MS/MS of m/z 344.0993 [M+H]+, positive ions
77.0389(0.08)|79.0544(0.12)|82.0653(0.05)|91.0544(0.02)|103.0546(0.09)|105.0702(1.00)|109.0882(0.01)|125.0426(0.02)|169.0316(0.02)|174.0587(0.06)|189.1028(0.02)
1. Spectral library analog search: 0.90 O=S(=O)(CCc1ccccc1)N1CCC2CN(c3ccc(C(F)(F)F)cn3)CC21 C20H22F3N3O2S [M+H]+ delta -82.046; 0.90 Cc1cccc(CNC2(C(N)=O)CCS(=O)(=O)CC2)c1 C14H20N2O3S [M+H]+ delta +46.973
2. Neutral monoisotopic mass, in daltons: 343.0912
3. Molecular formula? C15H21NO4S2
4. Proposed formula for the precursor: C15H22NO4S2+
5. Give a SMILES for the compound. Cc1ccc(S(=O)(=O)N(C2CC2)C2CCS(=O)(=O)C2)c(C)c1
6. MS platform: Bruker timsTOF Pro 2
7. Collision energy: 40 eV
8. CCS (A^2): 168.7
